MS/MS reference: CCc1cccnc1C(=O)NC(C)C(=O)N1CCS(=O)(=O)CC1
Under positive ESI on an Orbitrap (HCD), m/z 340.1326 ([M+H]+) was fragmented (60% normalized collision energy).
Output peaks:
Ion m/z;norm. int.;assignment
79.0542;3;
96.0444;3;C5H6NO+
106.0651;100;C7H8N+
124.0757;24;C7H10NO+
152.0706;28;C8H10NO2+
177.1024;8;C10H13N2O+
